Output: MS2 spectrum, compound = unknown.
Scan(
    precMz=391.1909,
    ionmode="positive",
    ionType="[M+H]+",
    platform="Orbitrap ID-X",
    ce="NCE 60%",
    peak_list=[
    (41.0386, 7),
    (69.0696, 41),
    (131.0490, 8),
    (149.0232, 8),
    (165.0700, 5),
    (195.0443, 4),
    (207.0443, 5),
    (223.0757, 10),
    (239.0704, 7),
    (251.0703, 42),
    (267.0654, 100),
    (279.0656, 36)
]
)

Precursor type [M+H]+; M(neutral) = 391.1909 - 1.0073 = 390.1836 Da.
47 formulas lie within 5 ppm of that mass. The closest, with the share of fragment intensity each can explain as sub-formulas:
C10H30N8O4S2 +1.2 ppm, 83%
C25H26O4 +1.3 ppm, 100%
C23H28F2OS +1.9 ppm, 93%
C15H24F2N6O4 +2.3 ppm, 88%
C12H29Cl2FN8O +2.8 ppm, 72%
m/z 223.0757 unexplained by C23H28F2OS; explained by C25H26O4 as C15H11O2+.
Note: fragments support C25H26O4 best. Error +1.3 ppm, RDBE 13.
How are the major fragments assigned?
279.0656 C17H11O4+, loss of C8H16
267.0654 C16H11O4+, loss of C9H16
251.0703 C16H11O3+, loss of C9H16O
239.0704 C15H11O3+, loss of C10H16O
223.0757 C15H11O2+, loss of C10H16O2
207.0443 C14H7O2+, loss of C11H20O2
131.0490 C9H7O+, loss of C16H20O3
69.0696 C5H9+, loss of C20H18O4; prenyl cation
41.0386 C3H5+, loss of C22H22O4
Identified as Erysubin f (C25H26O4); SMILES: c1cc(-c2coc3c(CC=C(C)C)c(O)ccc3c2=O)cc(CC=C(C)C)c1O
Structural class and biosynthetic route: Shikimates and Phenylpropanoids > Isoflavonoids > Isoflavones
Which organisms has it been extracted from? Erythrina poeppigiana, Erythrina variegata, among others
